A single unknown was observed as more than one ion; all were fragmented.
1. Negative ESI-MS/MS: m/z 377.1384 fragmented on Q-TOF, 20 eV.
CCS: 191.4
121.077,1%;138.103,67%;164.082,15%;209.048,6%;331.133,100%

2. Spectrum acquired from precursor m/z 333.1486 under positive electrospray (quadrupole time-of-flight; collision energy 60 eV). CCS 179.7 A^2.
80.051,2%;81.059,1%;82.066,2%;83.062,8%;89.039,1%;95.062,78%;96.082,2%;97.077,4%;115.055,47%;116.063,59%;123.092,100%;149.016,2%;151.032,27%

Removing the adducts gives 332.1402 from 377.1384 as [M+HCOO]-, 332.1413 from 333.1486 as [M+H]+.
1. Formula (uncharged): C17H21ClN4O
2. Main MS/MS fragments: from the [M+H]+ precursor, 151.032 C9H8Cl+; 123.092 C7H11N2+; 116.063 C9H8+; 115.055 C9H7+; 95.062 C5H7N2+
3. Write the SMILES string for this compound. Cc1cc(CC(C)NC(=O)NC2CCc3c(Cl)cccc32)n[nH]1
